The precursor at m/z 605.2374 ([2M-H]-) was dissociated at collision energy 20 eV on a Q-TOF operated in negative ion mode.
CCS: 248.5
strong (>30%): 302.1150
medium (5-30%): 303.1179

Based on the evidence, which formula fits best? C15H17N3O4. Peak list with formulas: 302.1150 C15H16N3O4-.
